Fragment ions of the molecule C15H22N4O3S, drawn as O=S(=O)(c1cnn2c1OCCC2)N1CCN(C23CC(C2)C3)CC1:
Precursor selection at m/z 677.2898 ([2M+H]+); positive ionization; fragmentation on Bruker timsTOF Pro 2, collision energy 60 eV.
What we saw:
85.077=11 (C4H9N2+), 94.065=9 (C6H8N+), 125.071=100 (C6H9N2O+), 149.040=17, 149.071=15, 339.148=48 (C15H23N4O3S+)
Collision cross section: 256.4
